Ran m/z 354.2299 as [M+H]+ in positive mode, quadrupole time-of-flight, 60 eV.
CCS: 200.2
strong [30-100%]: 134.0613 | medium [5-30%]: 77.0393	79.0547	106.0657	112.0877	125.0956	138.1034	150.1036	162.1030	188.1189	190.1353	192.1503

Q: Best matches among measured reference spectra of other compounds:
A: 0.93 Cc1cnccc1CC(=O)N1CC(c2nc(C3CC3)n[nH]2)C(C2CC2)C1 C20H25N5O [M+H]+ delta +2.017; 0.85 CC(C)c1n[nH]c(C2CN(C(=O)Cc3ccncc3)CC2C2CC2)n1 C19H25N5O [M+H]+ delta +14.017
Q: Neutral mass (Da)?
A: 353.2216
Q: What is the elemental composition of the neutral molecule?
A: C20H27N5O
Q: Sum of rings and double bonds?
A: 10
Q: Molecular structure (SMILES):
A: Cc1cnccc1CC(=O)N1CC(c2nc(C(C)C)n[nH]2)C(C2CC2)C1
